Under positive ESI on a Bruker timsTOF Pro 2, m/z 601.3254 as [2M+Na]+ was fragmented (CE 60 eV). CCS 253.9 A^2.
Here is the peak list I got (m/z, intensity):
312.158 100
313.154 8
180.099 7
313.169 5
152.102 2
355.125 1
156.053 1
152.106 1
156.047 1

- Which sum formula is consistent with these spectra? C17H23NO3
- What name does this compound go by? 2-[3-(ethoxymethyl)pyrrolidine-1-carbonyl]-2,3-dihydro-1H-inden-2-ol
- Connectivity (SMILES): CCOCC1CCN(C(=O)C2(O)Cc3ccccc3C2)C1
